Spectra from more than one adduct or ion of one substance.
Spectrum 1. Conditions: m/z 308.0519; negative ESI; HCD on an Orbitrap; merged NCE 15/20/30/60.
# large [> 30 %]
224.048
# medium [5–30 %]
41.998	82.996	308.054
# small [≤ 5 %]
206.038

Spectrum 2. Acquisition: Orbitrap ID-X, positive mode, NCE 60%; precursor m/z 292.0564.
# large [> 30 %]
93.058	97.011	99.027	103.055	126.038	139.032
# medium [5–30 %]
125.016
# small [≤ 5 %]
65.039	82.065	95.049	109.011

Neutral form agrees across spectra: 309.0592 from 308.0519 as [M-H]-; 309.0597 from 292.0564 as [M+H-H2O]+.
1. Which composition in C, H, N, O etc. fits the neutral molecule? C15H16ClNO2S
2. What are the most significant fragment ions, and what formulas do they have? from the [M-H]- precursor, 224.048 C11H11ClNO2-, 206.038 C11H9ClNO-, 82.996 C4H3S-, 41.998 CNO-
3. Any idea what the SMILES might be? O=C(CCc1cccc(Cl)c1)NCC(O)c1cccs1
